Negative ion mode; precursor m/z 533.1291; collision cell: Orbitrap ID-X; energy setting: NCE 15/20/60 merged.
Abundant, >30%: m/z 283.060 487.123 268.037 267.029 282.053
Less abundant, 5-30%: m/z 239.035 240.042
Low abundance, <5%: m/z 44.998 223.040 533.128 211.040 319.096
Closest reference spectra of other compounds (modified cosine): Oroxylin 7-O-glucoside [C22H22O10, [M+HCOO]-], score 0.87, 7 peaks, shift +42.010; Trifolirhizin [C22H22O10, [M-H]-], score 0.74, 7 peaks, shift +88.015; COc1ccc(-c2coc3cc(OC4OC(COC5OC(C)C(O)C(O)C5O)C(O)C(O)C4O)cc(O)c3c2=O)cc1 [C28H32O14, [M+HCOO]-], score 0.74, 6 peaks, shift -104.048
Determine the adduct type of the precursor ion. [M+HCOO]-
Formula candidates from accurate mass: C22H26F2O8S (-1.5 ppm), C24H24O11 (-2.0 ppm), C16H22FN8O7P (-4.9 ppm); 226 CHNOPSFCl formulas within 5 ppm
Neutral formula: C24H24O11
Characteristic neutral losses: CH2O2 (formic acid from the adduct) to 487.123
Classification: Isoflavonoid O-glycosides
Name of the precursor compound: 6''-O-ACETYLGLYCITIN
Assigned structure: COc1cc2c(=O)c(-c3ccc(O)cc3)coc2cc1OC1OC(COC(C)=O)C(O)C(O)C1O
Typical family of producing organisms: Fabaceae
